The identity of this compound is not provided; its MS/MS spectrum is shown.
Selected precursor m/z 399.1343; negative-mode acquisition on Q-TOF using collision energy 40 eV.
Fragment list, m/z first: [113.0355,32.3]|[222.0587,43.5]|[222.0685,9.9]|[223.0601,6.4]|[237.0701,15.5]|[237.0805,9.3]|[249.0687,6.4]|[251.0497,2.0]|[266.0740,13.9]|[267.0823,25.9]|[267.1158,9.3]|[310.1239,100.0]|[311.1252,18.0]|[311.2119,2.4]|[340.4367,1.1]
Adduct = [M+HCOO]-
Formula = C15H22N4O4S
Groups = amide; sulfonamide; urea; benzene ring
Name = [(2S)-1-[5-(dimethylsulfamoyl)-1,2,3,4-tetrahydroisoquinolin-2-yl]-1-oxopropan-2-yl]urea
Smiles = CC(NC(N)=O)C(=O)N1CCc2c(cccc2S(=O)(=O)N(C)C)C1
